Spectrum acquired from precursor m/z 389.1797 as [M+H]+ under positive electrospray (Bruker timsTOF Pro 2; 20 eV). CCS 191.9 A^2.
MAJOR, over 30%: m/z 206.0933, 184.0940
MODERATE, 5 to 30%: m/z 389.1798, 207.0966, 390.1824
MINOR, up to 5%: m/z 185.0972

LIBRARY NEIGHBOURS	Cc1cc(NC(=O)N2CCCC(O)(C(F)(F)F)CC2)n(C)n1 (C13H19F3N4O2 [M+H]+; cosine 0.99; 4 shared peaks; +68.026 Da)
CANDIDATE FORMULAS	C20H22F2N4O2 (+3.5 ppm), C15H28F3N2O4P (-3.7 ppm), C15H31F2N2O3PS (-9.5 ppm); 100 CHNOPSFCl formulas within 10 ppm
FORMULA	C20H22F2N4O2
SMILES	O=C(Nc1cccnc1N1CCOCC1)N1CC(Cc2ccc(F)cc2F)C1
